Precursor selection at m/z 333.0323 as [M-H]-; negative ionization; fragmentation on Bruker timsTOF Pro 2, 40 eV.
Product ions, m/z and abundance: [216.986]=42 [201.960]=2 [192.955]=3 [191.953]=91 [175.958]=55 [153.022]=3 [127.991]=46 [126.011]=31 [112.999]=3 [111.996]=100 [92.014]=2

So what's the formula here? C12H15ClN2O5S. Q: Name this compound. 4-[(5-chloropyridin-3-yl)sulfonyl]-6,6-dimethylmorpholine-3-carboxylic acid. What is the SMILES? CC1(C)CN(S(=O)(=O)c2cncc(Cl)c2)C(C(=O)O)CO1.
